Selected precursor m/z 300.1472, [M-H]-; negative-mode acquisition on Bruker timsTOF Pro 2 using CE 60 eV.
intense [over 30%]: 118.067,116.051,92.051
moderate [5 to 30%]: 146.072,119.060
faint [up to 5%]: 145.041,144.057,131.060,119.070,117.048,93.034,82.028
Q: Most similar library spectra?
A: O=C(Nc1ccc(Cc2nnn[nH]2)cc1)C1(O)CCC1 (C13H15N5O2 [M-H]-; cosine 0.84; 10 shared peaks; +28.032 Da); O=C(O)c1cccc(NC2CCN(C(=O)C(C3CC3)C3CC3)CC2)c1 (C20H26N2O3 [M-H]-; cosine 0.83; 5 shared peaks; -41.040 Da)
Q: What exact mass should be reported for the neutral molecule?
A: 301.1539
Q: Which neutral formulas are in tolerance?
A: C10H22F3N5S (-1.1 ppm), C15H19N5O2 (+2.0 ppm), C14H23NO6 (+6.4 ppm), C12H25F2NO3S (+7.2 ppm), C9H24ClN5O4 (+9.3 ppm); 22 CHNOPSFCl formulas within 10 ppm
Q: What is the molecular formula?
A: C15H19N5O2
Q: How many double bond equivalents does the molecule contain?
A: 9
Q: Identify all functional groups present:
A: amide; alcohol; benzene ring
Q: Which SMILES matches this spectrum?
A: O=C(Nc1ccc(Cc2nnn[nH]2)cc1)C1(O)CCCCC1
